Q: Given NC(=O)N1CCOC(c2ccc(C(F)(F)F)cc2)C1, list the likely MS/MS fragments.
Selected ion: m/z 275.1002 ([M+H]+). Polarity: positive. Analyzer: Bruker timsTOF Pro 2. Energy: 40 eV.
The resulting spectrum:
mz,intensity
130.0654,41
133.0453,80
153.0512,49
159.0427,100
177.0514,69
187.0608,58
188.0682,62
214.0850,57
CCS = 159.1
